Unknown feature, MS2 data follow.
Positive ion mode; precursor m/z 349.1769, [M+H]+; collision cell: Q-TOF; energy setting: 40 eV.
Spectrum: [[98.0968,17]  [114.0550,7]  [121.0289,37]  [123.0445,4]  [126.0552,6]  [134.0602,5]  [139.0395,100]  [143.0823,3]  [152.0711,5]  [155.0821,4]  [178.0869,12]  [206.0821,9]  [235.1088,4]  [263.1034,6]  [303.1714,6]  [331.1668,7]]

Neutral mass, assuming [M+H]+: 349.1769 - 1.0073 = 348.1696 Da.
Searched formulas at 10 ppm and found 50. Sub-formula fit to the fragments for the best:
C11H24N8O3S +1.2 ppm, 93%
C18H24N2O5 +3.2 ppm, 100%
C16H26F2N2O2S +3.8 ppm, 100%
Coverage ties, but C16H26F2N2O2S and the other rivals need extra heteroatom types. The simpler C18H24N2O5 is right (+3.2 ppm; RDBE 8).
MS2 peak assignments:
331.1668 C18H23N2O4+, loss of water (H2O)
206.0821 C11H12NO3+, loss of C7H13NO2
178.0869 C10H12NO2+, loss of C8H13NO3
139.0395 C7H7O3+, loss of C11H18N2O2
121.0289 C7H5O2+, loss of C11H20N2O3
114.0550 C5H8NO2+, loss of C13H17NO3
98.0968 C6H12N+, loss of C12H13NO5
Parts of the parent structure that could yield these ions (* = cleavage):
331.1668 *C(=O)c1cc(CN(C)C(=O)C2CC(=O)N(C3CCCC3)C2)oc1C
178.0869 *C(=O)C1CC(=O)N(C2CCCC2)C1
139.0395 *Cc1cc(C(=O)O)c(C)o1
121.0289 *Cc1cc(C(*)=O)c(C)o1
Result: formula C18H24N2O5, SMILES Cc1oc(CN(C)C(=O)C2CC(=O)N(C3CCCC3)C2)cc1C(=O)O
